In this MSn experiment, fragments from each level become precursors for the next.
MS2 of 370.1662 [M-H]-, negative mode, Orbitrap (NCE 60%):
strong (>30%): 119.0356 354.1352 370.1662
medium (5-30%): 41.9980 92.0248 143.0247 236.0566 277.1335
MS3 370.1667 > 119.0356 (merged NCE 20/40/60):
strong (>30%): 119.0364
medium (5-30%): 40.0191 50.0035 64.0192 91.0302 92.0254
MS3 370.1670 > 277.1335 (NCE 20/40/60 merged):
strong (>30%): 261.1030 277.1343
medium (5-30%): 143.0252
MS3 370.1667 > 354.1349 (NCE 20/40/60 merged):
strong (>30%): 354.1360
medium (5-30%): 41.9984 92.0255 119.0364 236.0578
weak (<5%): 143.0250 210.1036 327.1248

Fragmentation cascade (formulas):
C22H20N5O- -(C17H17NO)-> C5H3N4-
C22H20N5O- -(CH4)-> C21H16N5O-
What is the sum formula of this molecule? C22H21N5O. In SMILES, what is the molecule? CC(C)(C)c1ccc(C(=O)Nc2cccc(-c3ccc4nncn4n3)c2)cc1.
